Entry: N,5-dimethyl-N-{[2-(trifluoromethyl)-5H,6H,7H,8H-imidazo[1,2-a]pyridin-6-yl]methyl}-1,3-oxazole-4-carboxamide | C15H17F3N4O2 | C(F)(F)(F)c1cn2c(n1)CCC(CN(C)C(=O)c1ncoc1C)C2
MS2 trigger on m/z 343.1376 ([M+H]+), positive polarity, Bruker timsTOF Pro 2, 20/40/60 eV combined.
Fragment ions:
|No.|mass|rel. int.|
|:-:|:-:|:-:|
|1|68.014|6|
|2|110.024|90|
|3|149.032|4|
|4|153.066|4|
|5|163.067|7|
|6|168.050|6|
|7|183.073|31|
|8|187.049|2|
|9|203.079|22|
|10|323.132|19|
|11|325.129|3|
|12|343.138|100|
CCS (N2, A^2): 167.1
